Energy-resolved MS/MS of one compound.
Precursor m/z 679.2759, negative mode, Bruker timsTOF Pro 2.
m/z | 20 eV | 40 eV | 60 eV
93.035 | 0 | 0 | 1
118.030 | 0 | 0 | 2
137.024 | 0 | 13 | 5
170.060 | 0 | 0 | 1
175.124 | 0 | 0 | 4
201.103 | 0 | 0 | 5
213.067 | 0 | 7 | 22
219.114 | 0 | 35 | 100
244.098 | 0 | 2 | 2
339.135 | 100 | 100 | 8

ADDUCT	[2M-H]-
FORMULA	C19H20N2O4
SMILES	c1(C(=O)NC2CCC(C(=O)O)CC2)ccccc1Oc1cccnc1
